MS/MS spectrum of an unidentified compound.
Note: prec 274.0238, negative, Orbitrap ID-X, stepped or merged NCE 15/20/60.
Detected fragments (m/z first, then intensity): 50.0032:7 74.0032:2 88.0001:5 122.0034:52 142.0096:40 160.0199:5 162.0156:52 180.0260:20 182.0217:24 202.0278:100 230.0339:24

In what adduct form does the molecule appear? [M-H]-
From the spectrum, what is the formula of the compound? C10H5F4N3O2
Identify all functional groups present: carboxylic acid; benzene ring; trifluoromethyl; aryl fluoride
Propose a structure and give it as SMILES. O=C(O)c1nnn(-c2ccc(F)cc2)c1C(F)(F)F
